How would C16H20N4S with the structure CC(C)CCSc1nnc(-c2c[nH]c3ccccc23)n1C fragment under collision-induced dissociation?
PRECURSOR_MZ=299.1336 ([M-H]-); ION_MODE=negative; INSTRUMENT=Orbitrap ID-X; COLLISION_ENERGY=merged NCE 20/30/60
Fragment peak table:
strong (>30%): 299.133 [C16H19N4S-] 228.047 [C11H8N4S-]
medium (5-30%): 229.054 [C11H9N4S-] 141.046 57.975
weak (<5%): 227.040 [C11H7N4S-] 127.042
